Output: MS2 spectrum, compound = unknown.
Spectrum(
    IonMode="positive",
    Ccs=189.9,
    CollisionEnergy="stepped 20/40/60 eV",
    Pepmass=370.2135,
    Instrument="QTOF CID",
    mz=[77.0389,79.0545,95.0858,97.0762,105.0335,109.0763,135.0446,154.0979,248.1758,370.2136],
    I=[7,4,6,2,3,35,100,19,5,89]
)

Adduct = [M+H]+
Neutral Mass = 369.2052
Precursor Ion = C21H28N3O3+
Fragments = 154.0979 C7H12N3O+, 135.0446 C8H7O2+, 109.0763 C6H9N2+
Diagnostic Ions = 77.0389 = phenyl
Formula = C21H27N3O3
Rdbe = 10
Groups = amide, benzene ring, pyrazole
Smiles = Cc1cc(C)n(CC(=O)NCC2(c3ccc4c(c3)OCO4)CCCCC2)n1
